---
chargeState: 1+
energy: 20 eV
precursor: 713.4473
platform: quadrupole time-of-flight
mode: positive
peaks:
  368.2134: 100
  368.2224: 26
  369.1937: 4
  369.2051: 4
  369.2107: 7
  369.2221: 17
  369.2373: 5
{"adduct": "[2M+Na]+", "neutral_mass": "345.2277", "formula": "C17H27N7O", "precursor_ion": "C34H54N14NaO2+"}
